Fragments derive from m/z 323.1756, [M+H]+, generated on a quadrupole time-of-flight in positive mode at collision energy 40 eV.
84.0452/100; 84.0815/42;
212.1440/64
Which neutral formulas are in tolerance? C20H22N2O2 (+0.6 ppm), C12H23F5N2O2 (+1.1 ppm), C13H27N2O5P (+8.0 ppm), C16H18N8 (+8.9 ppm), C17H26N2O2S (-9.9 ppm); 29 CHNOPSFCl formulas within 10 ppm. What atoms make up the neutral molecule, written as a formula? C20H22N2O2. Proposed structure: O=C1CCC(C(=O)N2CCC(c3cccc4ccccc34)CC2)N1. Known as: 5-[4-(naphthalen-1-yl)piperidine-1-carbonyl]pyrrolidin-2-one.
